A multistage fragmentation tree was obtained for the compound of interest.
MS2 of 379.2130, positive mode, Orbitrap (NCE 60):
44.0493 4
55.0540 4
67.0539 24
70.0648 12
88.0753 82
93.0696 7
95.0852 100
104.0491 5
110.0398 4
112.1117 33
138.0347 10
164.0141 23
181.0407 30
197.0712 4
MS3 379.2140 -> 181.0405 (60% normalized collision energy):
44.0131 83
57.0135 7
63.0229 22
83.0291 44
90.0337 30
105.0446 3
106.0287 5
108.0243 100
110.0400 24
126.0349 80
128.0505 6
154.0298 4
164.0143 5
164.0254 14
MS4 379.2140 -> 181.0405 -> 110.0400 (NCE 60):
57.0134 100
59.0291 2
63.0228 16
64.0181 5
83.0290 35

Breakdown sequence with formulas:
C19H28FN4O3+ -(C11H22N2O)-> C8H6FN2O2+ -(C2HNO2)-> C6H5FN+
Adduct	[M+H]+
Formula	C19H27FN4O3
Smiles	N1(C2(CNC(=O)Nc3cc(C(N)=O)ccc3F)CCCCC2)CCOCC1
